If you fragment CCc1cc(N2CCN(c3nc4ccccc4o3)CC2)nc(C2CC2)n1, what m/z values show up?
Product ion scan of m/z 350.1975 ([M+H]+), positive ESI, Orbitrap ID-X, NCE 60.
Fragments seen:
(216.1494; 281)
(190.1335; 1000)
(187.0863; 324)
(175.1103; 71)
(163.1227; 101)
(162.1150; 81)
(161.0944; 54)
(161.0706; 151)
(147.0913; 119)
(123.0912; 59)
(94.0647; 68)
(68.0491; 130)
